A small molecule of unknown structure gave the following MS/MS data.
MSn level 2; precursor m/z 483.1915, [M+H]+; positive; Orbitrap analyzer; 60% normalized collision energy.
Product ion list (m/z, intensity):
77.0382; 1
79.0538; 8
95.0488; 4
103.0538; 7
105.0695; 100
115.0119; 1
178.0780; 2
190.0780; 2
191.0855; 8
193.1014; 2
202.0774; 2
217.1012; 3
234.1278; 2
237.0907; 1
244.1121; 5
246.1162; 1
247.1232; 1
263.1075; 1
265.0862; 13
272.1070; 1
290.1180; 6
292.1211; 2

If [M+H]+ is correct, the neutral compound is 483.1915 - 1.0073 = 482.1842 Da.
With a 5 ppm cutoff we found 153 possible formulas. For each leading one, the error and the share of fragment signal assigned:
C14H30N10O5S2 0.0 ppm, 97%
C29H26N2O5 +0.1 ppm, 99%
C20H28FN6O5P -0.1 ppm, 96%
C27H28F2N2O2S +0.6 ppm, 99%
C20H28F2N8S2 -0.9 ppm, 94%
Result: C29H26N2O5 (+0.1 ppm, RDBE 18). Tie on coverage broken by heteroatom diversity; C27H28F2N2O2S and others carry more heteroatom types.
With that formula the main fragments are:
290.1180 C19H16NO2+, loss of C10H11NO3
191.0855 C15H11+, loss of C14H16N2O5
105.0695 C8H9+, loss of C21H18N2O5
103.0538 C8H7+, loss of C21H20N2O5
79.0538 C6H7+, loss of C23H20N2O5
Likely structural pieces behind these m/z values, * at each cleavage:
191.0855 *c1ccc(-c2ccc(C3(*)CC3)cc2)cc1
105.0695 *C(C)c1ccccc1
103.0538 *C(C)c1ccccc1
79.0538 *c1ccccc1
The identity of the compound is Cc1noc(-c2ccc(-c3ccc(C4(C(=O)O)CC4)cc3)cc2)c1NC(=O)OC(C)c1ccccc1, formula C29H26N2O5.
